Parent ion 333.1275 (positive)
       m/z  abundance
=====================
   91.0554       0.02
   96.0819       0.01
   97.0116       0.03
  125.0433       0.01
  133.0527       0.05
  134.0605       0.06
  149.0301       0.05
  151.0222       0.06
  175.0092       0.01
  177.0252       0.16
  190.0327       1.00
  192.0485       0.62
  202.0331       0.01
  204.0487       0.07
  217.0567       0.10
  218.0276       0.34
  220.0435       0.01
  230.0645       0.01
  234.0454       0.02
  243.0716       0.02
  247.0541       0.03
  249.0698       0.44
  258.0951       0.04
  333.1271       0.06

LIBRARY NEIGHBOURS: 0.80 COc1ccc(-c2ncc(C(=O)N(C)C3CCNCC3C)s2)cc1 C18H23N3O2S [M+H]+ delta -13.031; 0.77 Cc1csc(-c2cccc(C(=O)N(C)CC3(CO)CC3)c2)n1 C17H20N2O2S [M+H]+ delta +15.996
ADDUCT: [M+H]+
CANDIDATE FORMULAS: C12H23F3N2OS2 (-0.5 ppm), C7H16ClF3N10 (+0.7 ppm), C17H20N2O3S (+2.3 ppm), C11H25ClN2O5S (+8.9 ppm), C13H24Cl2F2N2O (-9.5 ppm); 74 CHNOPSFCl formulas within 10 ppm
FORMULA: C17H20N2O3S
PRECURSOR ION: C17H21N2O3S+
SMILES: C1(CO)(CN(C)C(=O)c2cnc(-c3ccc(OC)cc3)s2)CC1
INSTRUMENT: Bruker timsTOF Pro 2
COLLISION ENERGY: 40 eV
CCS: 181.5
